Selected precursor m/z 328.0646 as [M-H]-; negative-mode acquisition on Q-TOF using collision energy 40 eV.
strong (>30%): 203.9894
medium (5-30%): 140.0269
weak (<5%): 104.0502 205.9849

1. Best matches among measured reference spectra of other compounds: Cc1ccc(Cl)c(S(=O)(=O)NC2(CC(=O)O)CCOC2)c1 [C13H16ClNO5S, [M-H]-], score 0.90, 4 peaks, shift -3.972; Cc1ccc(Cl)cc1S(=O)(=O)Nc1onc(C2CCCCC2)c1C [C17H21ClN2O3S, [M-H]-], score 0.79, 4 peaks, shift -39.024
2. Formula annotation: C12H16ClN5O2S
3. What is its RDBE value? 7
4. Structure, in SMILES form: Cc1ccc(S(=O)(=O)NCc2nnc(N(C)C)[nH]2)cc1Cl
5. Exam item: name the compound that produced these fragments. 3-chloro-N-{[5-(dimethylamino)-4H-1,2,4-triazol-3-yl]methyl}-4-methylbenzene-1-sulfonamide
